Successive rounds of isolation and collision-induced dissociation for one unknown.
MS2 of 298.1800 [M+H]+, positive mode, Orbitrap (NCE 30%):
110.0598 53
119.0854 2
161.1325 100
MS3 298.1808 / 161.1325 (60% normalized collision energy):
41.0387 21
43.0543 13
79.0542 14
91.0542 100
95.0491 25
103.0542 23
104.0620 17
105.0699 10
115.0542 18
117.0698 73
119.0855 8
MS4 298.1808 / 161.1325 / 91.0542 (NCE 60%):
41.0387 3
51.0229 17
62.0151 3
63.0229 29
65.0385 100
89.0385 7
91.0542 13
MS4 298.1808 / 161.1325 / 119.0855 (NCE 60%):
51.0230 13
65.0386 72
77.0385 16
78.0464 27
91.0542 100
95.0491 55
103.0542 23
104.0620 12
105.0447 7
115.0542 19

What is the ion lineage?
C19H24NO2+, minus C7H7NO2 gives C12H17+, minus C5H10 gives C7H7+
C19H24NO2+, minus C7H7NO2 gives C12H17+, minus C3H6 gives C9H11+
Question: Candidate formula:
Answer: C19H23NO2
Question: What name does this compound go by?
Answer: ibuprofen piconol
Question: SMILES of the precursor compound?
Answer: CC(C)Cc1ccc(C(C)C(=O)OCc2ccccn2)cc1
